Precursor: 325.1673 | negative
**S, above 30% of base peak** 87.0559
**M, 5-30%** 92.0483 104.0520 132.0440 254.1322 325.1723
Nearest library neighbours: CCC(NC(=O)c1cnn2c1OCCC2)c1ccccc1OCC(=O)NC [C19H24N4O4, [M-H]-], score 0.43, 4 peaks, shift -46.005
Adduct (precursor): [M-H]-
Neutral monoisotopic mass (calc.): 326.1743
Formula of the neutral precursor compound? C18H22N4O2
What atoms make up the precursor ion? C18H21N4O2-
Anyone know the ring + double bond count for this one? 10
Functional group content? amide, urea, benzene ring, pyridine
Can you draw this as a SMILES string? CCNC(=O)NCc1ccc(NC(=O)CCc2cccnc2)cc1
Identify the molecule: N-(4-{[(ethylcarbamoyl)amino]methyl}phenyl)-3-(pyridin-3-yl)propanamide
Instrument: Bruker timsTOF Pro 2
Energy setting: 40 eV
Collision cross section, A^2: 189.1
